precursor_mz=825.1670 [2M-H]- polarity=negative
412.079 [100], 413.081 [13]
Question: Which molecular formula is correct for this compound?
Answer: C20H19N3O3S2
Question: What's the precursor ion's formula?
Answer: C40H37N6O6S4-
Question: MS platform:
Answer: Bruker timsTOF Pro 2
Question: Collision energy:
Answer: 40 eV
Question: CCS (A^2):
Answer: 281.4
